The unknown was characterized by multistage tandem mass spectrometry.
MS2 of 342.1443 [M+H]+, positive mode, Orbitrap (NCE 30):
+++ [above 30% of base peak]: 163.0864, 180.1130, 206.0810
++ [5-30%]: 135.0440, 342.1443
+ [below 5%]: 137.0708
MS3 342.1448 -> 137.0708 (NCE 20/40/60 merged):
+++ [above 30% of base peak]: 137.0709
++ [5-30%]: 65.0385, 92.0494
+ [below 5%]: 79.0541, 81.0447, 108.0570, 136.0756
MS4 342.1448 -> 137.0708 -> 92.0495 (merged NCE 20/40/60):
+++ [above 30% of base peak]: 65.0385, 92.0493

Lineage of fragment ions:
C18H20N3O4+ -(C11H11NO3)-> C7H9N2O+ -(CH3NO)-> C6H6N+
{"formula": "C18H19N3O4", "smiles": "C(Cn1nc2c(cc1=O)CCC2)NC(=O)Cc1ccc2c(c1)OCO2"}
